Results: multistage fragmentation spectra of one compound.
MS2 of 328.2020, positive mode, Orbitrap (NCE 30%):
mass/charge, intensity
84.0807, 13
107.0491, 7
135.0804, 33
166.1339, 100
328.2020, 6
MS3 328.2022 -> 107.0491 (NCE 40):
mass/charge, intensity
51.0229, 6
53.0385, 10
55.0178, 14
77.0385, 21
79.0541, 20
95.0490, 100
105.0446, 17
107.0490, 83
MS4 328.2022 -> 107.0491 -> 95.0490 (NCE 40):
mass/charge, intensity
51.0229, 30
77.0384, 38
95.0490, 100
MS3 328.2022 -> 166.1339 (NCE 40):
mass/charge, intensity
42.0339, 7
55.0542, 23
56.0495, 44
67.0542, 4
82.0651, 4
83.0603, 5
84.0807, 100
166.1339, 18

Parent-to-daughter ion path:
C19H26N3O2+ -(C12H19N3O)-> C7H7O+ -(C)-> C6H7O+
C19H26N3O2+ -(C10H10O2)-> C9H16N3+
ADDUCT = [M+H]+
FORMULA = C19H25N3O2
SMILES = c1cc(C2CCN(C(=O)Cc3ccc(OCC)cc3)CC2)n(C)n1
